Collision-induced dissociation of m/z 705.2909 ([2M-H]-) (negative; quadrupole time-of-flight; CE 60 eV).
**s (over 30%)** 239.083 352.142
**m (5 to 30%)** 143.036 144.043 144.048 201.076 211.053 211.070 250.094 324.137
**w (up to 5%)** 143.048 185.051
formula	C18H19N5O3
precursor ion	C36H37N10O6-
fragments	352.142 C18H18N5O3-; 239.083 C14H11N2O2-
smiles	COC1CN(C(=O)c2cc(O)nc3ccccc23)CC1c1cn(C)nn1
